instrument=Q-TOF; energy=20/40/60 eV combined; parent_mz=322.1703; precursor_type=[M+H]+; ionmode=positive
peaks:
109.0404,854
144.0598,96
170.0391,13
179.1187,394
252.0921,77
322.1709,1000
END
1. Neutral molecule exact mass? 321.1623
2. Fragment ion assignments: 252.0921 C10H14N5OS+, 179.1187 C10H15N2O+, 144.0598 C5H10N3S+, 109.0404 C5H5N2O+
3. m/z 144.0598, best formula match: C5H10N3S+
4. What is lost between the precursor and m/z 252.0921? C5H10
5. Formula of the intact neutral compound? C15H23N5OS
6. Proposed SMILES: CCC(CC)n1nc(C(=O)Nc2nnc(C(C)C)s2)cc1C
